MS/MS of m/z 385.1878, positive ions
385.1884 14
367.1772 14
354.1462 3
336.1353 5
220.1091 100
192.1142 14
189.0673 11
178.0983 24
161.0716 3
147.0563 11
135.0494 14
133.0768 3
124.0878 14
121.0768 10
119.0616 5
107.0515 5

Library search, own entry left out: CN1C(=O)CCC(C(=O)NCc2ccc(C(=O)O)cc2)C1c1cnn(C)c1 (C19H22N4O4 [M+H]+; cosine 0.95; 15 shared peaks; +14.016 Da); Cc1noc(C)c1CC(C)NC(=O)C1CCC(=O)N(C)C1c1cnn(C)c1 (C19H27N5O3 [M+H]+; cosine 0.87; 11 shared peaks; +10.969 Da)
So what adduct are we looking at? [M+H]+
Which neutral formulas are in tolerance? C13H21F5N8 (-1.1 ppm), C20H24N4O4 (+2.0 ppm), C18H31F3OS2 (+9.6 ppm); 85 CHNOPSFCl formulas within 10 ppm
What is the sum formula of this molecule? C20H24N4O4
Label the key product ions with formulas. 367.1772 C20H23N4O3+, 220.1091 C11H14N3O2+, 178.0983 C9H12N3O+
Rings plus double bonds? 11
Any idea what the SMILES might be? N1(C)C(=O)CCC(C(=O)N(C)Cc2ccc(C(=O)O)cc2)C1c1cnn(C)c1
Which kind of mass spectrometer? Bruker timsTOF Pro 2
CE: 20/40/60 eV combined
CCS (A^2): 186.1
